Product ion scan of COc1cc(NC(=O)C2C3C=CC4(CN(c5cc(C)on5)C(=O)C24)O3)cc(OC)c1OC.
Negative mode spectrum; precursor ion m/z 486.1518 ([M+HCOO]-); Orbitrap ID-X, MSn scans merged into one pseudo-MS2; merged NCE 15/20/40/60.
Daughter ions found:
High | 96.0328 177.0665
Mid | 44.9976 82.0297 231.0770 440.1454
Low | 41.9984 81.0457 84.0454 93.0346 107.0250 109.0407 148.0404 152.0350 161.0482 189.0669 213.0664
